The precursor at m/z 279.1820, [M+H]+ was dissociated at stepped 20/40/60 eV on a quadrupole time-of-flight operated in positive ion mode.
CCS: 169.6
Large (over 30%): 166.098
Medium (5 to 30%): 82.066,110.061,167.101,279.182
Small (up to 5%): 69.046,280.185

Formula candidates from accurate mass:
C14H22N4O2 (+1.6 ppm), C14H30OS2 (+3.3 ppm), C12H27N2O3P (-4.3 ppm); 7 CHNOPSFCl formulas within 10 ppm
Elemental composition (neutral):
C14H22N4O2
What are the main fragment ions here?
166.098 C8H12N3O+, 110.061 C6H8NO+, 82.066 C5H8N+
Proposed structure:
C1(CN(C)C(=O)CN2CCC(c3nc(C)no3)C2)CC1
Which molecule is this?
N-(cyclopropylmethyl)-N-methyl-2-[3-(3-methyl-1,2,4-oxadiazol-5-yl)pyrrolidin-1-yl]acetamide
